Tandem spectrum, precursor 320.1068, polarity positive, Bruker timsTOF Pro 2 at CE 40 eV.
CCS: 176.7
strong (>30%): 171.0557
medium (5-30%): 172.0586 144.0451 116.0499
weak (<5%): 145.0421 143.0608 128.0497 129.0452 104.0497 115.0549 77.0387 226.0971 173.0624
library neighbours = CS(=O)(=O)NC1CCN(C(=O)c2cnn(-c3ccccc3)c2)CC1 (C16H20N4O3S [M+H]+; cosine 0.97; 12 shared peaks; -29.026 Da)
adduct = [M+H]+
formula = C15H17N3O3S
fragments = 171.0557 C10H7N2O+
groups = amide; sulfone; benzene ring; pyrazole
smiles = C1CS(=O)(=O)CC1N(C)C(=O)c1cnn(-c2ccccc2)c1
name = N-(1,1-dioxo-1lambda6-thiolan-3-yl)-N-methyl-1-phenyl-1H-pyrazole-4-carboxamide
